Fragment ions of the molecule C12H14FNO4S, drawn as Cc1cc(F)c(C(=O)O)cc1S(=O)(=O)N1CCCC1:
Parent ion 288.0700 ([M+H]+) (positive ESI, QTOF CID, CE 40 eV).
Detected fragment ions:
major (over 30%): 70.065 [C4H8N+] 77.039 [C6H5+] 97.045 [C6H6F+] 125.040 [C7H6FO+] 153.035 [C8H6FO2+]
moderate (5 to 30%): 105.034 [C7H5O+] 133.029 [C8H5O2+]
